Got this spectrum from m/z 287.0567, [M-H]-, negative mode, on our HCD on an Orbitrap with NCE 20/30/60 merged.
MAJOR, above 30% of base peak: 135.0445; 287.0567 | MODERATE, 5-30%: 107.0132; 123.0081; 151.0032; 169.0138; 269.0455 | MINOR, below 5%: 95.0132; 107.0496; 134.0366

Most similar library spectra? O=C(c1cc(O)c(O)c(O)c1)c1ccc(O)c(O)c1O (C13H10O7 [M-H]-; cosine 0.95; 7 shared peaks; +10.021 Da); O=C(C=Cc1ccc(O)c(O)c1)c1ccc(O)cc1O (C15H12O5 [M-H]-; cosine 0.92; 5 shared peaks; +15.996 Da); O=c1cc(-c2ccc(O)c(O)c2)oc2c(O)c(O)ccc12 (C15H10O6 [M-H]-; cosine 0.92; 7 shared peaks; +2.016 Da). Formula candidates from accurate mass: C11H9ClN8 (+0.4 ppm), C8H18ClN2O5P (-0.7 ppm), C15H12O6 (+2.0 ppm); 25 CHNOPSFCl formulas within 5 ppm. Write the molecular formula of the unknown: C15H12O6. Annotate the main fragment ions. 269.0455 C15H9O5-; 151.0032 C7H3O4-; 135.0445 C8H7O2-; 123.0081 C6H3O3-; 107.0132 C6H3O2-. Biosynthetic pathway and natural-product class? Shikimates and Phenylpropanoids; Flavonoids. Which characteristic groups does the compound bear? ketone; phenol; benzene ring. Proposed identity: Isookanin. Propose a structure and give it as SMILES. O=C1CC(c2ccc(O)c(O)c2)Oc2c1ccc(O)c2O. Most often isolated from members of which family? Fabaceae.
